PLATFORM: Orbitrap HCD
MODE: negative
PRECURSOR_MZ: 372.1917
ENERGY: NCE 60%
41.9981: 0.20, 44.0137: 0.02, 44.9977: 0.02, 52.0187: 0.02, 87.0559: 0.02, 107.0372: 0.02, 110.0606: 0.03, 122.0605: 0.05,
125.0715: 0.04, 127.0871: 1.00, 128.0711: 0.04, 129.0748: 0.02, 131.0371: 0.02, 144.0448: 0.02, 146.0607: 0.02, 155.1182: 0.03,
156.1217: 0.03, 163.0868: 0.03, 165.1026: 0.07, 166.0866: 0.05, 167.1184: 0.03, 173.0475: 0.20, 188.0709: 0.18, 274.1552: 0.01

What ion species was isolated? [M-H]-
Possible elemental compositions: C15H27F4N3O3 (+0.3 ppm), C10H25F2N9O4 (-2.1 ppm), C20H27N3O4 (-3.2 ppm); 25 CHNOPSFCl formulas within 5 ppm
Which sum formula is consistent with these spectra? C20H27N3O4
Any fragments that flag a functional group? 41.9981 = cyanate
Any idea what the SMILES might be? CCC(=O)N1CCCCC1C(=O)NC1CC(=O)N(c2cccc(OC)c2)C1
